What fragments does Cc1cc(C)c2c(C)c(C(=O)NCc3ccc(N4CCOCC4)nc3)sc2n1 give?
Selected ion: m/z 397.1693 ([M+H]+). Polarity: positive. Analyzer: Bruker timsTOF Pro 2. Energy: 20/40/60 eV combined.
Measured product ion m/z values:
85.0524;22
106.0654;97
132.0693;63
132.0809;23
133.0761;82
134.0836;30
144.0807;23
165.1031;39
176.0536;120
177.1031;726
178.0688;68
204.0483;309
206.0470;20
221.0748;147
233.0745;29
353.1441;53
397.1701;999
CCS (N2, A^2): 208.4
